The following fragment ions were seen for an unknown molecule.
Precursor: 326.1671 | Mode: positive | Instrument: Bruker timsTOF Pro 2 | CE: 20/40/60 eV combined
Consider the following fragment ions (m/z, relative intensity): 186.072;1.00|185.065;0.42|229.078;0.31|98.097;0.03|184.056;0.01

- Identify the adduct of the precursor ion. [M+H]+
- Neutral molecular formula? C19H20FN3O
- In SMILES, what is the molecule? C=CCN(CC=C)C(=O)NC(c1ccc(F)cc1)c1ccccn1
